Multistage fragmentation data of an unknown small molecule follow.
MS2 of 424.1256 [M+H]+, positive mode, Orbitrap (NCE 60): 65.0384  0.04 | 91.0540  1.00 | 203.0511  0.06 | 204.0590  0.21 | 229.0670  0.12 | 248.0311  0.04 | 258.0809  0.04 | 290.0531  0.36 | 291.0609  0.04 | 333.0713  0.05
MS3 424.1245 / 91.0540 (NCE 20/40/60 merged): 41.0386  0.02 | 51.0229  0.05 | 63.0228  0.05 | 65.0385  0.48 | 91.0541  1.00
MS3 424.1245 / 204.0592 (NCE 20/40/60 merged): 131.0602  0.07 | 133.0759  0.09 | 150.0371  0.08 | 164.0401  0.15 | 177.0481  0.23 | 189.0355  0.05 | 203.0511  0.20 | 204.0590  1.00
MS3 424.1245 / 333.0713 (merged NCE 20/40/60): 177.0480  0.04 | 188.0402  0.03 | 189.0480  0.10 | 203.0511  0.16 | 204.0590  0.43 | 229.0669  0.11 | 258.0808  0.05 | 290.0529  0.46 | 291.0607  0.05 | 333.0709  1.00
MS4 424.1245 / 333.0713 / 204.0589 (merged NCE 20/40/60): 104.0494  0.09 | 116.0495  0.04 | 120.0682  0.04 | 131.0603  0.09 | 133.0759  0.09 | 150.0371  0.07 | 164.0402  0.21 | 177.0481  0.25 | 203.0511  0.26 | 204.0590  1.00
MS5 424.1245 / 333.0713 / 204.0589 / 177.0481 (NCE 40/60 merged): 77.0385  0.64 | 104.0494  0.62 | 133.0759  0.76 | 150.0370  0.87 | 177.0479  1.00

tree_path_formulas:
C21H22N5OS2+, minus C14H15N5OS2 gives C7H7+
C21H22N5OS2+, minus C11H12N2OS gives C10H10N3S+
C21H22N5OS2+, minus C7H7 gives C14H15N5OS2+, minus C4H5N2OS gives C10H10N3S+, minus CHN gives C9H9N2S+
- What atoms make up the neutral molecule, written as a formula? C21H21N5OS2
- SMILES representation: CC(=O)CSc1nnc(-c2sc3nc(C)cc(C)c3c2N)n1Cc1ccccc1
